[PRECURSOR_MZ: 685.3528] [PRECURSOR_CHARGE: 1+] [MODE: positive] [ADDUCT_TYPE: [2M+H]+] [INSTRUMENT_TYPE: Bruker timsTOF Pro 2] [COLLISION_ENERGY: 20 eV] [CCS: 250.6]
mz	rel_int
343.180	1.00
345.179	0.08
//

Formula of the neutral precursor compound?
C15H26N4O3S
Calculated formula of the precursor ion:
C30H53N8O6S2+
